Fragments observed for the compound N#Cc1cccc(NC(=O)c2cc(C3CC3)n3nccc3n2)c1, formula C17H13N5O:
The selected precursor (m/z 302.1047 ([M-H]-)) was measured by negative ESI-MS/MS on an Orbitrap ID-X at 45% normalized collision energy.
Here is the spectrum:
mz,intensity
143.0242,999
131.0607,772
117.0449,277
92.0247,259
67.0295,241
302.1032,186
158.0716,139
